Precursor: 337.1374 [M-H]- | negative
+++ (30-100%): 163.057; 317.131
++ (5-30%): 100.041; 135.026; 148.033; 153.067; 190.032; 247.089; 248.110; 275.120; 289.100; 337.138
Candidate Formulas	C9H22ClF3N6O2 (+0.6 ppm), C17H20F2N2O3 (+1.4 ppm), C14H24ClF5O (+3.2 ppm), C12H20F6N2O2 (+5.3 ppm), C23H18N2O (+8.2 ppm); 51 CHNOPSFCl formulas within 10 ppm
Formula	C17H20F2N2O3
Fragments	317.131 C17H18FN2O3-, 289.100 C15H14FN2O3-, 275.120 C15H16FN2O2-, 248.110 C14H15FNO2-, 247.089 C13H12FN2O2-, 153.067 C7H9N2O2-, 100.041 C4H6NO2-
Smiles	CC(=O)N1CC(O)CC1C(=O)NC1(c2ccc(F)cc2F)CCC1
Name	(2R,4R)-1-acetyl-N-[1-(2,4-difluorophenyl)cyclobutyl]-4-hydroxypyrrolidine-2-carboxamide
Instrument	Bruker timsTOF Pro 2
Collision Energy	20/40/60 eV combined
Ccs	173.6
